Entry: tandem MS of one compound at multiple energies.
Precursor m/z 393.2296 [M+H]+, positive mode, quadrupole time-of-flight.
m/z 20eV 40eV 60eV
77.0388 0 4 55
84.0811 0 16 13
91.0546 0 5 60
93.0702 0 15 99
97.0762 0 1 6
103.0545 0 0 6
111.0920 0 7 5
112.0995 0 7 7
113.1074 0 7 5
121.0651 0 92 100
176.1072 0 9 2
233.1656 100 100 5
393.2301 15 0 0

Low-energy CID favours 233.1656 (C14H21N2O+), whereas high-energy CID favours 121.0651 (C8H9O+).
Formula: C23H28N4O2
Smiles: C(C)(c1nc(-c2ccc(C)cc2)no1)N1CCN(Cc2ccc(CO)cc2)CC1
